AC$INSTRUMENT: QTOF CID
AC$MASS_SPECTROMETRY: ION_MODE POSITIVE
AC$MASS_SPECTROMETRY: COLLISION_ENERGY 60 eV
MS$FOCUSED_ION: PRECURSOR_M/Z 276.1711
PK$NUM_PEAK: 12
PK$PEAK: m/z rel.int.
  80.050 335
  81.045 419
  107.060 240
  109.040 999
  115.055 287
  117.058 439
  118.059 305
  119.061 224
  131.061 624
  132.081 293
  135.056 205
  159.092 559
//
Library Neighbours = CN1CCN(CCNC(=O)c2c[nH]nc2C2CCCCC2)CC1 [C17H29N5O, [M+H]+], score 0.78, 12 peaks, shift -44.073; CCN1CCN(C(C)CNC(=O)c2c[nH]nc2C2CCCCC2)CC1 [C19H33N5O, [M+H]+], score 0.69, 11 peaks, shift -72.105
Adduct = [M+H-NH3]+
Formula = C15H24N4O2
Smiles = CC(C)N(CC(N)=O)C(=O)c1c[nH]nc1C1CCCCC1
